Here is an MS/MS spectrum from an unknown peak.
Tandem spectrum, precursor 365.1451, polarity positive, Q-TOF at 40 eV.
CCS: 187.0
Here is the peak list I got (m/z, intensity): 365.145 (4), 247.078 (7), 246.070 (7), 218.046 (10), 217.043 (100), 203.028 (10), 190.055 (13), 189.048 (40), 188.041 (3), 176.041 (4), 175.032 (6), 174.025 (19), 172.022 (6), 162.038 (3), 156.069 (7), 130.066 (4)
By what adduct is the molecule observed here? [M+H]+
What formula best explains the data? C17H21FN4O2S
Annotated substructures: amide; thioether; benzene ring; imidazole
Q: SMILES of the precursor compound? CNC(=O)CN(CCCF)C(=O)c1cccc(-n2ccnc2SC)c1
Title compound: 2-[N-(3-fluoropropyl)-1-{3-[2-(methylsulfanyl)-1H-imidazol-1-yl]phenyl}formamido]-N-methylacetamide
